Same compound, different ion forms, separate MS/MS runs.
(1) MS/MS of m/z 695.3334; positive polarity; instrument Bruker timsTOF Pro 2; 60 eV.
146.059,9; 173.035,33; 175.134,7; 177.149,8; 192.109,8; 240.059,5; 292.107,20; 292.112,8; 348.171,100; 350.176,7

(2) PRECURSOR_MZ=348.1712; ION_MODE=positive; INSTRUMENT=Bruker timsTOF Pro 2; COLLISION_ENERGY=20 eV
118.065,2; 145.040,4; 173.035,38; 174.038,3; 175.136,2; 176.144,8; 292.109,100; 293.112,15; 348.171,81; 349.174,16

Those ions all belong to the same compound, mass 347.1631 from 695.3334 as [2M+H]+, 347.1639 from 348.1712 as [M+H]+.
1. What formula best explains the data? C21H21N3O2
2. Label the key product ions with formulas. from the [2M+H]+ precursor, 348.171 C21H22N3O2+, 292.107 C17H14N3O2+, 173.035 C9H5N2O2+, 146.059 C9H8NO+
3. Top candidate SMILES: CC(C)(C)c1ccc2c(c1)CCN2C(=O)c1n[nH]c(=O)c2ccccc12
